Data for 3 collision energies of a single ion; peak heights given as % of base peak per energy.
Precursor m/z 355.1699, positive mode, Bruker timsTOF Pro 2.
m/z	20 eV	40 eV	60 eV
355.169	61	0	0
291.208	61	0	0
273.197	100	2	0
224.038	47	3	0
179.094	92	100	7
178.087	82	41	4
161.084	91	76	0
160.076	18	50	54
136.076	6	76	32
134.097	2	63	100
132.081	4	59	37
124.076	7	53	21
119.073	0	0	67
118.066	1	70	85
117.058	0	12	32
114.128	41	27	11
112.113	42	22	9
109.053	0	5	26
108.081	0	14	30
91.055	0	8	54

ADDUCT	[M+H]+
FRAGMENTS	224.038 C10H10NO3S+, 179.094 C10H13NO2+, 178.087 C10H12NO2+, 161.084 C10H11NO+, 160.076 C10H10NO+, 136.076 C8H10NO+, 134.097 C9H12N+, 132.081 C9H10N+
FORMULA	C17H26N2O4S
SMILES	CCC1CCN(S(=O)(=O)N(C)c2cccc(CCC(=O)O)c2)CC1
NAME	3-(3-{[(4-ethylpiperidin-1-yl)sulfonyl](methyl)amino}phenyl)propanoic acid
